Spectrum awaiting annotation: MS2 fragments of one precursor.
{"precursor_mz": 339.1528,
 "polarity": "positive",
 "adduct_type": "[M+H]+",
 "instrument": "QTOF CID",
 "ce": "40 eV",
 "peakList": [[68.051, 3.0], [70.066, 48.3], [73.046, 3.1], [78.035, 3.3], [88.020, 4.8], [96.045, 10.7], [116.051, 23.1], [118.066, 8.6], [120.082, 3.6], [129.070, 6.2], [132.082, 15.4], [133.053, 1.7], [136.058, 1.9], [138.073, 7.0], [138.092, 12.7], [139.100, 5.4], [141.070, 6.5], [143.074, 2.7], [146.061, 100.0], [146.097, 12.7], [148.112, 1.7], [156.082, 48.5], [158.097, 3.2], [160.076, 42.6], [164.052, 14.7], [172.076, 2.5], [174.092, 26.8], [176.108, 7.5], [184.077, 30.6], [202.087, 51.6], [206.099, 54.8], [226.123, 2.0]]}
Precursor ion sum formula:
C17H21F2N2O3+
Q: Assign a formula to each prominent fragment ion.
206.099 C9H14F2NO2+; 156.082 C8H11FNO+; 146.061 C6H9FNO2+
Give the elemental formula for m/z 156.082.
C8H11FNO+
The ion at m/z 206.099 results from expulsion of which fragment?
C8H7NO
Which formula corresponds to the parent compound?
C17H20F2N2O3
Compute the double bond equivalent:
8
Compound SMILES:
O=C1Cc2cc(CCCC(=O)N3CCC(OC(F)F)C3)ccc2N1
